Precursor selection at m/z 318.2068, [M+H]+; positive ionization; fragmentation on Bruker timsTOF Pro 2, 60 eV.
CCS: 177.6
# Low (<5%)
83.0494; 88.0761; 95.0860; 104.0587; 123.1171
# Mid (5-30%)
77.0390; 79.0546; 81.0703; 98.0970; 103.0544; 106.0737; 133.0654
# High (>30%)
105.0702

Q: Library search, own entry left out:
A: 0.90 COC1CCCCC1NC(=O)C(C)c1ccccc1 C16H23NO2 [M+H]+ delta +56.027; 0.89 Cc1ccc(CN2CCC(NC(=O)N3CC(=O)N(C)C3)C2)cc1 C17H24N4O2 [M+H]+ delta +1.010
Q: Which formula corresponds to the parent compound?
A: C19H27NO3
Q: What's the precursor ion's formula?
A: C19H28NO3+
Q: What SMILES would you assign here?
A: CC1Oc2ccccc2C1NC(=O)C(C)(C)C1CCC(O)CC1
